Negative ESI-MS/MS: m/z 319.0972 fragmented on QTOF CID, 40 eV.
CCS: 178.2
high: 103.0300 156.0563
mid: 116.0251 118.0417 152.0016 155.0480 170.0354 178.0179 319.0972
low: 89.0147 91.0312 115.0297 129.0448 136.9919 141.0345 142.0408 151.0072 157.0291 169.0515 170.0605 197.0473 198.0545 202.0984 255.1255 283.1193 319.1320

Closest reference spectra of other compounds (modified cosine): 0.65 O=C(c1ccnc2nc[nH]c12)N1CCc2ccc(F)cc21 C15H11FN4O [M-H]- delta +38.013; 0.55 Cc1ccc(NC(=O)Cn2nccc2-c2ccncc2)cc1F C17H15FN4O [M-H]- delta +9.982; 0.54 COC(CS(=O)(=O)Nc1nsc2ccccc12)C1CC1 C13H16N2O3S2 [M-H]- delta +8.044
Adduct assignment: [M-H]-
What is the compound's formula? C15H17ClN4O2
Peak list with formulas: 170.0354 C9H4N3O-, 156.0563 C9H6N3-, 152.0016 C6H3ClN3-, 116.0251 C6H2N3-, 103.0300 C6H3N2-
Which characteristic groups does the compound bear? lactam; nitrile; pyridine; aryl chloride
Molecular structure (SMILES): N(c1ncc(C#N)cc1Cl)C1CCN(C2CCOCC2)C1=O
